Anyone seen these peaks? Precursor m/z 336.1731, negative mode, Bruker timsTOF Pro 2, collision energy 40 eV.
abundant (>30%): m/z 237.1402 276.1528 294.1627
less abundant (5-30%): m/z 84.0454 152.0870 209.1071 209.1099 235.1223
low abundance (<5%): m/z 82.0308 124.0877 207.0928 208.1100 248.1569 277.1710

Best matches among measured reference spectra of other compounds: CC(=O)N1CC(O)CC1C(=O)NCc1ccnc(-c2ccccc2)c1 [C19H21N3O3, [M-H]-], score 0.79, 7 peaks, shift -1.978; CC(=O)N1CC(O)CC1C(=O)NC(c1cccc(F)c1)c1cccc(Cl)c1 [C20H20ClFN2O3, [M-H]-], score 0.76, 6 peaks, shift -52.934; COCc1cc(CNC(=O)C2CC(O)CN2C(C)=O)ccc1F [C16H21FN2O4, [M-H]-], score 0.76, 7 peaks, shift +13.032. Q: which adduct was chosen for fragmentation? [M-H]-. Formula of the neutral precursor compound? C17H24FN3O3. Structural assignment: c1(CN(C)C)cc(CNC(=O)C2CC(O)CN2C(C)=O)ccc1F.
